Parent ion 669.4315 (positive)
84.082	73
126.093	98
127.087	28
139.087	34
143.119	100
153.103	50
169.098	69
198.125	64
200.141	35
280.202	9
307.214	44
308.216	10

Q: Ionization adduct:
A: [2M+H]+
Q: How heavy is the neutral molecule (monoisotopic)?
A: 334.2117
Q: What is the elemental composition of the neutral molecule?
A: C16H26N6O2
Q: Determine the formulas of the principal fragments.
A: 169.098 C8H13N2O2+; 153.103 C8H13N2O+; 143.119 C7H15N2O+; 126.093 C7H12NO+; 84.082 C5H10N+
Q: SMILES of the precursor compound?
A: C1CCCCC1c1nnnn1CC(=O)N1CCCC(NC(C)=O)C1
Q: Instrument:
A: Bruker timsTOF Pro 2
Q: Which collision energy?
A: 60 eV
Q: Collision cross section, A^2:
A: 260.7
